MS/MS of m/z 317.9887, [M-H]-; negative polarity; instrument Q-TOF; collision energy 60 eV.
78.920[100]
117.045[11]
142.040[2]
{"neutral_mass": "318.9956", "formula": "C13H10BrN3O2", "rdbe": "10", "smiles": "O=C(NCc1nc2ccccc2[nH]1)c1ccoc1Br"}
